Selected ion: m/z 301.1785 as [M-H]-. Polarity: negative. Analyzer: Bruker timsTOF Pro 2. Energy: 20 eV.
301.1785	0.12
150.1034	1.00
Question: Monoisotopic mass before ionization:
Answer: 302.1855
Question: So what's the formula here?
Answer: C15H22N6O
Question: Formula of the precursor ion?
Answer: C15H21N6O-
Question: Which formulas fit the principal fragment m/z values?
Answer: 150.1034 C8H12N3-
Question: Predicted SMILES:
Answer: CC(NC(=O)Nc1cnc(C(C)(C)C)nc1)c1cnn(C)c1
